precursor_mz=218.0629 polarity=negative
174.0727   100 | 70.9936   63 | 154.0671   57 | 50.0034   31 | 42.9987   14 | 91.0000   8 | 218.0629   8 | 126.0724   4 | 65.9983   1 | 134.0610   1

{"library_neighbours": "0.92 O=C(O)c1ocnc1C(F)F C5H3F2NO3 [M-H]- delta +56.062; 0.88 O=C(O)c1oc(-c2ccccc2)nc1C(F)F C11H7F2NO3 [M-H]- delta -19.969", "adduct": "[M-H]-", "neutral_mass": "219.0707", "formula": "C9H11F2NO3", "precursor_ion": "C9H10F2NO3-", "smiles": "C(=O)(O)c1oc(C(C)(C)C)nc1C(F)F", "instrument": "Orbitrap ID-X, MSn scans merged into one pseudo-MS2", "collision_energy": "merged NCE 15/20/40/60"}
